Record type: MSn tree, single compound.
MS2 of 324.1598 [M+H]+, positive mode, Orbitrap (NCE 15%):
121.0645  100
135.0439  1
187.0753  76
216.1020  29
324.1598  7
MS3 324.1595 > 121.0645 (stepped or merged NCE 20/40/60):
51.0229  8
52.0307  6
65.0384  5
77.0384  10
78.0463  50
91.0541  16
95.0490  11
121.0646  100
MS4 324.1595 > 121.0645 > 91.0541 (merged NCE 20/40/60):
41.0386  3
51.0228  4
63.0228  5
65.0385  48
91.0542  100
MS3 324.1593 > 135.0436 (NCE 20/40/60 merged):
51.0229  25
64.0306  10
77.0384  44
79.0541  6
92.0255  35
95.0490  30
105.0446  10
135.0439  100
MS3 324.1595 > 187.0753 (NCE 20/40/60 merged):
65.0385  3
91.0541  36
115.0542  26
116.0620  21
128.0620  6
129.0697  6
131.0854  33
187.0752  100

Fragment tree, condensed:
C20H22NO3+ -(C12H13NO2)-> C8H9O+ -(CH2O)-> C7H7+
C20H22NO3+ -(C12H15NO)-> C8H7O2+
C20H22NO3+ -(C8H11NO)-> C12H11O2+
1. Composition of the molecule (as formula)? C20H21NO3
2. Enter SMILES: COc1ccc(CNC(=O)c2oc3c(C)c(C)ccc3c2C)cc1
